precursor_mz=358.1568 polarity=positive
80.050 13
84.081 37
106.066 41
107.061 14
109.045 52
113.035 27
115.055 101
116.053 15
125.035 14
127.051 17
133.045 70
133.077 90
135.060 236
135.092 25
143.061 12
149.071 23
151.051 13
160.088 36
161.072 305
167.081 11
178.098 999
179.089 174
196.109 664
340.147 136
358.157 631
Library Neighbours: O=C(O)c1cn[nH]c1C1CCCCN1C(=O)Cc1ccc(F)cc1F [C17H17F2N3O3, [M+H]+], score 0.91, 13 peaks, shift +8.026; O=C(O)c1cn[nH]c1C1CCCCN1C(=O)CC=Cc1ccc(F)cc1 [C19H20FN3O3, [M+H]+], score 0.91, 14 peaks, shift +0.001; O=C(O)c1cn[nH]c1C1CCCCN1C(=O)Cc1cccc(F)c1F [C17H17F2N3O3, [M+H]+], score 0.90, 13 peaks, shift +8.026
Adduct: [M+H]+
Neutral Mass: 357.1489
Formula: C19H20FN3O3
Precursor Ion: C19H21FN3O3+
Neutral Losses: H2O (water) to 340.147
Smiles: O=C(O)c1cn[nH]c1C1CCCCN1C(=O)CC=Cc1cccc(F)c1
Instrument: Bruker timsTOF Pro 2
Collision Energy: 20/40/60 eV combined
Ccs: 186.9
